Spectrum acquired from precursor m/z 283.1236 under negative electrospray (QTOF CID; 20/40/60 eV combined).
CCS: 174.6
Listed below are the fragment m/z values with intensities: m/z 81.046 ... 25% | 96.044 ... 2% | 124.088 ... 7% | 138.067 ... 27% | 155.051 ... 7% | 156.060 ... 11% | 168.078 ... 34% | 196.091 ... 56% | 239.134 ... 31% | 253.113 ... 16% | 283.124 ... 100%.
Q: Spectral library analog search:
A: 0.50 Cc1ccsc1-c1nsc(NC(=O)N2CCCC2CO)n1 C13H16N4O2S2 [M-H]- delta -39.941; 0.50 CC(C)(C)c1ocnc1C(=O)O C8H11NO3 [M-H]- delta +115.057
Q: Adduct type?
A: [M-H]-
Q: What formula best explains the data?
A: C12H20N4O2S
Q: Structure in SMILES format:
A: CC(C)Cc1nnc(NC(=O)N(C)C2CCOC2)s1
Q: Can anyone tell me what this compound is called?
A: 1-methyl-3-[5-(2-methylpropyl)-1,3,4-thiadiazol-2-yl]-1-(oxolan-3-yl)urea
